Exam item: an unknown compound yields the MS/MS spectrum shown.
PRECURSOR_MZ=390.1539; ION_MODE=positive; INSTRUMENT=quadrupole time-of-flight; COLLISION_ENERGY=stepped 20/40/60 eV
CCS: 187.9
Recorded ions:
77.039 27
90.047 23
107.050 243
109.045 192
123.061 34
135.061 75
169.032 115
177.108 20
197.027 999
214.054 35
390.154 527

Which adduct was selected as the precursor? [M+H]+. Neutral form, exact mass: 389.1461. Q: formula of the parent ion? C21H25FNO3S+. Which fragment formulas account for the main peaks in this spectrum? 197.027 C9H9O3S+, 169.032 C8H9O2S+, 135.061 C9H8F+, 109.045 C7H6F+, 107.050 C7H7O+. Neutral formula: C21H24FNO3S. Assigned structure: C1CCN(C(=O)c2cc(S(C)(=O)=O)ccc2C)C1(C)Cc1ccccc1F. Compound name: 2-[(2-fluorophenyl)methyl]-1-(5-methanesulfonyl-2-methylbenzoyl)-2-methylpyrrolidine.
